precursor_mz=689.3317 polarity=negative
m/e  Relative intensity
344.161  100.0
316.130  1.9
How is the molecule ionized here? [2M-H]-
Based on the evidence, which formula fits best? C18H23N3O4
The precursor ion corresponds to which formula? C36H45N6O8-
Give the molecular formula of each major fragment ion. 344.161 C18H22N3O4-
Anyone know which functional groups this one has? amide; benzene ring; pyrimidine
Structure, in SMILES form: CCn1c(=O)[nH]c2cc(C(=O)NCC3CCC(C)(C)O3)ccc2c1=O
Instrument: Bruker timsTOF Pro 2
Which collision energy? 60 eV
Collision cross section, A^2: 269.6
